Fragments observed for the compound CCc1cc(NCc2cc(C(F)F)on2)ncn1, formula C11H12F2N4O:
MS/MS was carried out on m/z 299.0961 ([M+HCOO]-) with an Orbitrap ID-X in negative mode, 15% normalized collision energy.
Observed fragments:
44.9977	48
118.0105	100	C4H2F2NO-
253.0901	15	C11H11F2N4O-
